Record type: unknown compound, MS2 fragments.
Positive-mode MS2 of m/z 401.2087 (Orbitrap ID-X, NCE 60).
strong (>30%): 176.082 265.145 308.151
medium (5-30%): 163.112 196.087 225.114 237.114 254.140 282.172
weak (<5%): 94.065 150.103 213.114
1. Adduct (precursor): [M+H]+
2. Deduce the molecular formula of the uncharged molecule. C23H24N6O
3. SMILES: O=C(Nc1ccccc1)N1CCC(Nc2nc(-c3cccnc3)nc3c2CCC3)C1
